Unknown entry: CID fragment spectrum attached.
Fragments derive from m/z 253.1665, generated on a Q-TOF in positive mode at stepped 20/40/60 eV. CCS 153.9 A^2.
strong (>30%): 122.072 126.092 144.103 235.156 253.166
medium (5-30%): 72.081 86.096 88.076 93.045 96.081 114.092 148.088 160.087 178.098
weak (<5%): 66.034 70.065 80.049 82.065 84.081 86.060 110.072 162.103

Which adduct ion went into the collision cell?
[M+H]+
Neutral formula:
C12H20N4O2
Any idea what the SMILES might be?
C1CN(C)C(CO)(CNc2nccc(C)n2)CO1
Which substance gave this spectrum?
(4-methyl-3-{[(4-methylpyrimidin-2-yl)amino]methyl}morpholin-3-yl)methanol
